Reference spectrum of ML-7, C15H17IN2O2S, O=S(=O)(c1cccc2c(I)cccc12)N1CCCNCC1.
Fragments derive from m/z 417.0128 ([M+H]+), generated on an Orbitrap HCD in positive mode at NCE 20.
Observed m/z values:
<mass_to_charge>99.092 119.085 120.089 121.092 417.015</mass_to_charge>
<i>0.18 1.00 0.64 0.17 0.56</i>
